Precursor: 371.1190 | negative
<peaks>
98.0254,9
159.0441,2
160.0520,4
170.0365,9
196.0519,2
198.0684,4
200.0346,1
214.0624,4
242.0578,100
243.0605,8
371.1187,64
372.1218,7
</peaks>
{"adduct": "[M-H]-", "formula": "C18H20N4O3S", "fragments": "98.0254 C4H4NO2-", "groups": "amide; imide; benzene ring", "smiles": "c1(N2C(=O)CCC2=O)cccc(C(=O)Nc2nnc(C(CC)CC)s2)c1", "instrument": "Bruker timsTOF Pro 2", "collision_energy": "stepped 20/40/60 eV", "ccs": "202.1"}
